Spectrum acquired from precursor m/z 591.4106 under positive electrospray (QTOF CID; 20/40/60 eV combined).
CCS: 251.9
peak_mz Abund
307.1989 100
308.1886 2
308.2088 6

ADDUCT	[2M+Na]+
NEUTRAL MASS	284.2100
FORMULA	C15H28N2O3
FRAGMENTS	307.1989 C15H28N2NaO3+
